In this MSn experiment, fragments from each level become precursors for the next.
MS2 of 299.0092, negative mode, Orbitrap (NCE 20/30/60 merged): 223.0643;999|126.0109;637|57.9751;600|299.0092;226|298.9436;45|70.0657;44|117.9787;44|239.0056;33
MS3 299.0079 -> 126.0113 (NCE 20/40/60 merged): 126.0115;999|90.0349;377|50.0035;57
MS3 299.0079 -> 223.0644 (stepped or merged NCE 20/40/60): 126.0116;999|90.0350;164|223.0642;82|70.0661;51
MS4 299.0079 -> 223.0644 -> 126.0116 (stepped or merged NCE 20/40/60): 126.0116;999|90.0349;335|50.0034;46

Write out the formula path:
C12H12ClN2OS2- -(C6H7NOS2)-> C6H5ClN-
Adduct	[M-H]-
Formula	C12H13ClN2OS2
Smiles	O=C(CCSC1=NCCS1)Nc1ccccc1Cl
